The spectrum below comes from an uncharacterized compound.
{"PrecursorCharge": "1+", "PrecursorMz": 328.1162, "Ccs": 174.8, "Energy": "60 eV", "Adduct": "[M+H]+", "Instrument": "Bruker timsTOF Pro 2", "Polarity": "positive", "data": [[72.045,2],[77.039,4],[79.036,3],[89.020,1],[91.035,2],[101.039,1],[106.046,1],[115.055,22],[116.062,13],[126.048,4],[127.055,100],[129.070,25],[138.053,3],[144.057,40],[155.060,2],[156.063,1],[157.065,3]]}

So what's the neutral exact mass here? 327.1082. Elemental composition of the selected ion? C16H17F3NO3+. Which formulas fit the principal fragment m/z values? 157.065 C11H9O+, 144.057 C10H8O+, 129.070 C10H9+, 127.055 C10H7+, 116.062 C9H8+, 115.055 C9H7+, 77.039 C6H5+. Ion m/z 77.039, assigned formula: C6H5+. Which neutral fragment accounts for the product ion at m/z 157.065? C5H8F3NO2. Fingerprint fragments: 77.039 = phenyl. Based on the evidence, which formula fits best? C16H16F3NO3. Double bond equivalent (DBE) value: 8. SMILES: CC(O)(CNC(=O)COc1ccc2ccccc2c1)C(F)(F)F.
